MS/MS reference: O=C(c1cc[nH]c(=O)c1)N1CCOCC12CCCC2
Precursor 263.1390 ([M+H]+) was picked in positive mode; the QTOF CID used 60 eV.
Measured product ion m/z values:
{95.0372, 1.00}
{78.0342, 0.31}
{109.0530, 0.28}
{94.0293, 0.28}
{92.0501, 0.27}
{79.0544, 0.25}
{77.0262, 0.17}
{76.0183, 0.15}
{110.0607, 0.15}
{91.0431, 0.13}
{66.0340, 0.11}
{77.0392, 0.10}
{122.0243, 0.10}
{81.0701, 0.10}
{147.0559, 0.09}
{119.0615, 0.07}
{122.0608, 0.07}
{137.0707, 0.06}
{121.0421, 0.05}
{120.0446, 0.05}
